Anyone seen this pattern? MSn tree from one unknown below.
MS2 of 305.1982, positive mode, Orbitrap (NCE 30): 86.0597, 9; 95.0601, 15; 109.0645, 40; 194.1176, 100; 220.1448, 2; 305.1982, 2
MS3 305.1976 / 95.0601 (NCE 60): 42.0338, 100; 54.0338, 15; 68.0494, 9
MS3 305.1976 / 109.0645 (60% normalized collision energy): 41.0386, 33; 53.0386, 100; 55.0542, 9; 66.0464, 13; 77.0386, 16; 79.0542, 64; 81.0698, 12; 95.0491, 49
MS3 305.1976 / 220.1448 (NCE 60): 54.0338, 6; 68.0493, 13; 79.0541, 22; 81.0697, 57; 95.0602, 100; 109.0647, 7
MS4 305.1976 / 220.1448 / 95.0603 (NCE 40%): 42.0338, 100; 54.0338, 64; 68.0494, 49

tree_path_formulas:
C16H25N4O2+, minus C11H18N2O2 gives C5H7N2+
C16H25N4O2+, minus C9H16N4O gives C7H9O+
C16H25N4O2+, minus C4H7NO gives C12H18N3O+, minus C7H11NO gives C5H7N2+
Q: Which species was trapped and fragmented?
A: [M+H]+
Q: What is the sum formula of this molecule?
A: C16H24N4O2
Q: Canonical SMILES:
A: Cn1cnc(CNC(=O)C2CCCCC2N2CCCC2=O)c1
Q: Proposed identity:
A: rac-(1R,2S)-N-[(1-methyl-1H-imidazol-4-yl)methyl]-2-(2-oxopyrrolidin-1-yl)cyclohexane-1-carboxamide
